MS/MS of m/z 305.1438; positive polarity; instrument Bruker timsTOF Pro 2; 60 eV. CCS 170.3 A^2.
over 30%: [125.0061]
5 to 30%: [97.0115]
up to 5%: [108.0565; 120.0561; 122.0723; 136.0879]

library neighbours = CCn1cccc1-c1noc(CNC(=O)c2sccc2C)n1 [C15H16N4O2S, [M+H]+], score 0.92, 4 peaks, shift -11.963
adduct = [M+H]+
neutral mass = 304.1358
candidate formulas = C15H20N4OS (+2.4 ppm), C14H22ClFN2O2 (+3.7 ppm), C7H19ClF2N8O (+8.8 ppm); 32 CHNOPSFCl formulas within 10 ppm
formula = C15H20N4OS
fragments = 136.0879 C7H10N3+; 125.0061 C6H5OS+; 97.0115 C5H5S+
rdbe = 8
groups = amide; piperidine; thiophene
smiles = CCn1cnnc1C1CCN(C(=O)c2ccc(C)s2)CC1
